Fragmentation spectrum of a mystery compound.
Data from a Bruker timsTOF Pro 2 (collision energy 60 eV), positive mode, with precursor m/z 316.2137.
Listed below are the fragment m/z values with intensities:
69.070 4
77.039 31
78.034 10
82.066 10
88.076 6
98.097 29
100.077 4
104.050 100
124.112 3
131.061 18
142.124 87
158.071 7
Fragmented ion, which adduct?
[M+H]+
What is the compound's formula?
C17H25N5O
Resolved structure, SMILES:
OCCN1CCC(CNCc2ccc(-n3cncn3)cc2)CC1
